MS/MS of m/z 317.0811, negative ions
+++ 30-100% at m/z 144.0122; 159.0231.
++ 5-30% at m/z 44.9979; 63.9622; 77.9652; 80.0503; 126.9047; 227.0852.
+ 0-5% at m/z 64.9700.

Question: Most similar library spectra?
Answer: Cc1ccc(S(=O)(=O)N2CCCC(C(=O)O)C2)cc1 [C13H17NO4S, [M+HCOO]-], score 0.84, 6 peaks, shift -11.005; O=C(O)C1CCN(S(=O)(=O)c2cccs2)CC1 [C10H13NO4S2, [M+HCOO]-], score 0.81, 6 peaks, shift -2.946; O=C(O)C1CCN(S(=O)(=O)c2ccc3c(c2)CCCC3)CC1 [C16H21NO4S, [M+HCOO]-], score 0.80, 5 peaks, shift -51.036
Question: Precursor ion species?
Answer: [M+HCOO]-
Question: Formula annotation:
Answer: C11H16N2O4S
Question: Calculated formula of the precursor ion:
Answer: C12H17N2O6S-
Question: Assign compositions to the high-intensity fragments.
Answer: 159.0231 C5H7N2O2S-; 144.0122 C5H6NO2S-; 80.0503 C5H6N-
Question: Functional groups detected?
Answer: carboxylic acid; sulfonamide; piperidine
Question: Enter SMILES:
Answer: Cn1ccc(S(=O)(=O)N2CCC(C(=O)O)CC2)c1
Question: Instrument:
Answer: Orbitrap ID-X
Question: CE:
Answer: NCE 60%
